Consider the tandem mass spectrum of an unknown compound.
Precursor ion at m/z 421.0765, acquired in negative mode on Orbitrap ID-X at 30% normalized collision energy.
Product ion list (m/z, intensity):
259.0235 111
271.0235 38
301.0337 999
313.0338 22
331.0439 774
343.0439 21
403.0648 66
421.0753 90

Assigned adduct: [M-H]-. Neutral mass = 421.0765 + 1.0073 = 422.0838 Da.
139 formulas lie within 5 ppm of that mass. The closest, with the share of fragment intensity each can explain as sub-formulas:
C18H13F3N4O5 -0.1 ppm, 100%
C15H16FN8O2PS -0.2 ppm, 100%
C13H19FN6O5S2 -1.1 ppm, 100%
C19H18O11 -2.7 ppm, 100%
Fragment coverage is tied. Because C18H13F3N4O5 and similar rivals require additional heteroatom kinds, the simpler C19H18O11 is chosen (-2.7 ppm; RDBE 11).
Formulas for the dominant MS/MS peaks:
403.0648 C19H15O10-, loss of water (H2O)
331.0439 C16H11O8-, loss of C3H6O3
301.0337 C15H9O7-, loss of C4H8O4
271.0235 C14H7O6-, loss of C5H10O5
259.0235 C13H7O6-, loss of an anhydrohexose (C6H10O5)
Biosynthetic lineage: Shikimates and Phenylpropanoids / Xanthones / Plant xanthones
Result: Mangiferin | C19H18O11 | O=c1c2cc(O)c(O)cc2oc2cc(O)c(C3OC(CO)C(O)C(O)C3O)c(O)c12
